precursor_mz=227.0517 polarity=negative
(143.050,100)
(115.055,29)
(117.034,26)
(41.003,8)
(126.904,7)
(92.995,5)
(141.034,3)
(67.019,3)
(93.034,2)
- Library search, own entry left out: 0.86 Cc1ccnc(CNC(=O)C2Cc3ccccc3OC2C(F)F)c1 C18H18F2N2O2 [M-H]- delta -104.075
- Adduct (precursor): [M-H]-
- Possible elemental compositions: C14H9FO2 (+1.4 ppm), C9H12F4S (-2.7 ppm), C8H15Cl2FN2 (-2.9 ppm), C11H10F2O3 (-3.6 ppm), C6H13FN2O4S (+4.3 ppm); 10 CHNOPSFCl formulas within 5 ppm
- Provide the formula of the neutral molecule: C11H10F2O3
- How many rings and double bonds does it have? 6
- Detected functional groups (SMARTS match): carboxylic acid, benzene ring
- SMILES: O=C(O)C1Cc2ccccc2OC1C(F)F
- Instrument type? Orbitrap ID-X
- Collision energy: 60% (normalized)
